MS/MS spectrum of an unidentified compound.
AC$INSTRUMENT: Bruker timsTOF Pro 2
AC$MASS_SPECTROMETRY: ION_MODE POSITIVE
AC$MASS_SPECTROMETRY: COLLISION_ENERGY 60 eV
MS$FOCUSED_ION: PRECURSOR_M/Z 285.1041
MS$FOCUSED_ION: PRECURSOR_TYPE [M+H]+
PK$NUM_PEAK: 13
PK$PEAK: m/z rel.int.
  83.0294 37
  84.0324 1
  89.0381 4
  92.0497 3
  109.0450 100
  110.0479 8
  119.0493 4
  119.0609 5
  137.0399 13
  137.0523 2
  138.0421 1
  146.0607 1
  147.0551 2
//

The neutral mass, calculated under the [M+H]+ assumption, is 285.1041 - 1.0073 = 284.0968 Da.
30 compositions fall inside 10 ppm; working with C16H13FN2O2 (+2.5 ppm; RDBE 11).
Main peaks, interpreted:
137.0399 C8H6FO+, loss of C8H8N2O
119.0609 C7H7N2+, loss of C9H7FO2
119.0493 C8H7O+, loss of C8H7FN2O
109.0450 C7H6F+, loss of C9H8N2O2; fluorobenzyl
92.0497 C6H6N+, loss of C10H8FNO2
89.0381 C7H5+, loss of C9H9FN2O2
Product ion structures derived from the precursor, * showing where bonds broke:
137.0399 *C(=O)c1ccc(C)c(F)c1
119.0493 *C(=O)c1ccc(C)c(*)c1
109.0450 *c1ccc(C)c(F)c1
89.0381 *c1ccc(C)c(*)c1
Compound: Cc1ccc(C(=O)Nc2ccc3c(c2)CC(=O)N3)cc1F; Formula: C16H13FN2O2
